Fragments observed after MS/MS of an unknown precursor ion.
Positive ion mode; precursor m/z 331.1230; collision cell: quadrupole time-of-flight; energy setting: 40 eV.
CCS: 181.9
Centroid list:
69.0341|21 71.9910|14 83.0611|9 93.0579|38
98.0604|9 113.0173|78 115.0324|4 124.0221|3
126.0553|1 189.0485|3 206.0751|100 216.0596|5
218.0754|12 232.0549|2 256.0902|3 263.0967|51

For [M+H]+ the neutral molecule weighs 331.1230 - 1.0073 = 330.1157.
Neutral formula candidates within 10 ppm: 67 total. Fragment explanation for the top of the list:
C8H20ClFN8OS +1.2 ppm, 98%
C13H19FN4O3S -1.4 ppm, 98%
C16H18N4O2S +2.0 ppm, 100%
C14H23N2O3PS -3.0 ppm, 98%
C13H16F2N4O4 +5.3 ppm, 96%
Candidate C16H18N4O2S preferred (+2.0 ppm, RDBE 10); candidates such as C13H19FN4O3S achieve the same coverage only with more heteroatom kinds.
Breaking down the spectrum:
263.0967 C12H15N4OS+, loss of C4H4O
206.0751 C10H12N3S+, loss of C6H7NO2
113.0173 C4H5N2S+, loss of C12H14N2O2
93.0579 C6H7N+, loss of C10H12N3O2S
69.0341 C4H5O+, loss of C12H14N4OS
Likely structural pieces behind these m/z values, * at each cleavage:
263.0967 *NCC(=O)Nc1ccc(Sc2nccn2C)cc1
206.0751 *Nc1ccc(Sc2nccn2C)cc1
113.0173 *Sc1nccn1C
93.0579 *Nc1ccc(*)cc1
Match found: C16H18N4O2S / Cn1ccnc1Sc1ccc(NC(=O)CNC(=O)C2CC2)cc1
